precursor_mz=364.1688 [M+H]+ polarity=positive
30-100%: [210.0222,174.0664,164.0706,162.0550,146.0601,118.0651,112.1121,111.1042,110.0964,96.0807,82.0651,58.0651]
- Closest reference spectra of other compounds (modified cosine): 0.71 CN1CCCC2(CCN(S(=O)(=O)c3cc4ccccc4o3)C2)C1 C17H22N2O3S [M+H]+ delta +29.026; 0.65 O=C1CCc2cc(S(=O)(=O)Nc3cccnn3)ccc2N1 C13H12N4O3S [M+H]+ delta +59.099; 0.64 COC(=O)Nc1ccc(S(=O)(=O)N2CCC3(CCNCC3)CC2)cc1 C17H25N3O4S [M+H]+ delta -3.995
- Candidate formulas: C18H25N3O3S (-0.4 ppm), C12H26N7O2PS (+2.5 ppm), C11H19F6N7 (+2.5 ppm), C11H28ClFN5O3P (+3.6 ppm); 35 CHNOPSFCl formulas within 5 ppm
- what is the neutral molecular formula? C18H25N3O3S
- Best-matching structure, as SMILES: C1N(C)CCCC12CCN(S(=O)(=O)c1ccc3c(c1)CCC(=O)N3)C2
- Instrument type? Orbitrap ID-X
- Energy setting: NCE 60%
